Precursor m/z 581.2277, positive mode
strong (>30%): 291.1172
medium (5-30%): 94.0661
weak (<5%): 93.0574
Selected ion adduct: [2M+H]+
Provide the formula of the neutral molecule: C15H18N2O2S
Which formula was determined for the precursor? C30H37N4O4S2+
Structure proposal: c1cc(S(=O)(=O)CC)ccc1N(C)Cc1cccnc1
Name: 4-(ethanesulfonyl)-N-methyl-N-[(pyridin-3-yl)methyl]aniline
Which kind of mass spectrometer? Bruker timsTOF Pro 2
CE: 40 eV
CCS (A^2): 223.0
